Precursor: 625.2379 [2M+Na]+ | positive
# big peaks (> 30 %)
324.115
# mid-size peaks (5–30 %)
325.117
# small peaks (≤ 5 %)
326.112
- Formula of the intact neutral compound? C16H19N3OS
- Which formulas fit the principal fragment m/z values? 324.115 C16H19N3NaOS+
- Instrument: Bruker timsTOF Pro 2
- Which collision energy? 20/40/60 eV combined
- Collision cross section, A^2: 251.2
